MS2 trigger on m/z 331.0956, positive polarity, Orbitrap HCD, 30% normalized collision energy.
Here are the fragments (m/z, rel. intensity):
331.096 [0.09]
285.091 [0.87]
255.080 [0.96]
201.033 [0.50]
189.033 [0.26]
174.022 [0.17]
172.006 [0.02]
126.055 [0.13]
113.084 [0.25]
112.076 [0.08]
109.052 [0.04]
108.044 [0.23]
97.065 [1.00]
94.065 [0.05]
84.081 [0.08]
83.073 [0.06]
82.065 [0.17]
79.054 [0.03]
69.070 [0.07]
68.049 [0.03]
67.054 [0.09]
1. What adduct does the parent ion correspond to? [M+H]+
2. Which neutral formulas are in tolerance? C12H20ClFO7 (+0.5 ppm), C13H18N2O6S (-0.7 ppm), C9H14F4N6OS (-0.8 ppm), C14H19FN2O2S2 (+3.4 ppm), C10H15F4N4O2P (+4.4 ppm); 41 CHNOPSFCl formulas within 5 ppm
3. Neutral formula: C13H18N2O6S
4. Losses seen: CH2O2 (formic acid (or H2O + CO)) to 285.091
5. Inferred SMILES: COc1cncc(S(=O)(=O)NCC2(C(=O)O)CCOCC2)c1
